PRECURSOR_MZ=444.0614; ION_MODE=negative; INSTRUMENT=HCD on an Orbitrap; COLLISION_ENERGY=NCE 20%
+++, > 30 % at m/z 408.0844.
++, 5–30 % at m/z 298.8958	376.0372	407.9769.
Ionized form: [M+Cl]-. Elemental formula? C21H19N3O2S2. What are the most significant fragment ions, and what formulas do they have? 408.0844 C21H18N3O2S2-. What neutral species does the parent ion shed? ClH (hydrogen chloride) to 408.0844. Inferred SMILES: CC(C)N1C(=O)c2cccnc2Sc2cc(NC(=O)Cc3ccsc3)ccc21.
